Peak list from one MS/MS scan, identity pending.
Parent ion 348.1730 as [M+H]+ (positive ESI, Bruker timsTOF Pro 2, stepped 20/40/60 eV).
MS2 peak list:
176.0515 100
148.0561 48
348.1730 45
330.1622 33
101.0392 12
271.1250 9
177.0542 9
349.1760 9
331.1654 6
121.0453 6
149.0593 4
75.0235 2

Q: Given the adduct [M+H]+, what is the neutral mass? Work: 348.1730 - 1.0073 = 347.1657 Da.
Q: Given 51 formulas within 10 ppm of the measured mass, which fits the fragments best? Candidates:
C10H21N9O5 -2.4 ppm, 65%
C9H24F2N7O3P +3.1 ppm, 65%
C18H22FN3O3 +3.5 ppm, 94%
C21H21N3O2 +6.8 ppm, 74%
No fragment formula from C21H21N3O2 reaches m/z 148.0561, yet C18H22FN3O3 explains it as C9H7FN+.
Top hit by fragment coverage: C18H22FN3O3 [+3.5 ppm, RDBE 9]
Peak-by-peak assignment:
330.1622 C18H21FN3O2+, loss of water (H2O)
271.1250 C16H16FN2O+, loss of C2H7NO2
176.0515 C10H7FNO+, loss of C8H16N2O2
148.0561 C9H7FN+, loss of C9H16N2O3
121.0453 C8H6F+, loss of C10H17N3O3
Taken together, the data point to 2-(1-{[2-fluoro-4-(1,3-oxazol-2-yl)phenyl]methyl}-3-hydroxypiperidin-3-yl)-N-methylacetamide (C18H22FN3O3; CNC(=O)CC1(O)CCCN(Cc2ccc(-c3ncco3)cc2F)C1).
